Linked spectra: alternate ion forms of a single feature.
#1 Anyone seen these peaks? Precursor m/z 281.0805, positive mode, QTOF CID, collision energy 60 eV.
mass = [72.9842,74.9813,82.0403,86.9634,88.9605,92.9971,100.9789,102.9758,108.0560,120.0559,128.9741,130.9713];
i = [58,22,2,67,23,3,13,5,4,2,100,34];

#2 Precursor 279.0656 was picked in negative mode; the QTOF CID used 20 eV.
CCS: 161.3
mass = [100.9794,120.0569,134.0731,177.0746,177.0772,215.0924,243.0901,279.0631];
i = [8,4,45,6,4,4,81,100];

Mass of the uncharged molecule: 280.0732 from 281.0805 as [M+H]+; 280.0729 from 279.0656 as [M-H]-.
Elemental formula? C12H13ClN4O2
Product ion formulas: from the [M+H]+ precursor, 128.9741 C5H2ClO2+; 108.0560 C5H6N3+; 100.9789 C4H2ClO+; 72.9842 C3H2Cl+
Enter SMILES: O=C(c1ccoc1Cl)N1CCCCC1c1nc[nH]n1
